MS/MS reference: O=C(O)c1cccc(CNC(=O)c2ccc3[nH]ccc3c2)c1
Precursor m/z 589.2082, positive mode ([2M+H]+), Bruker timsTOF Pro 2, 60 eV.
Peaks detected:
# Tall, over 30%
144.0452 [C9H6NO+] / 277.0974 [C17H13N2O2+] / 135.0448 [C8H7O2+]
# Medium, 5 to 30%
118.0674 / 295.1066 [C17H15N2O3+]
